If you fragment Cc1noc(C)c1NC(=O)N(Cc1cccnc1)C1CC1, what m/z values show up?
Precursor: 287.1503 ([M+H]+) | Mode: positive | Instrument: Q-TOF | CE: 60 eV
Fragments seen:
Dominant, 30-100%: 92.0499 [C6H6N+],93.0576 [C6H7N+],119.0608 [C7H7N2+] | Intermediate, 5-30%: 65.0392,78.0344 [C5H4N+],79.0420 [C5H5N+],80.0499 [C5H6N+],106.0656,117.0568 [C8H7N+],118.0620,120.0812,130.0656 [C9H8N+],133.0768 [C8H9N2+] | Minor, 0-5%: 67.0424 [C4H5N+],77.0391 [C6H5+],107.0609 [C6H7N2+]
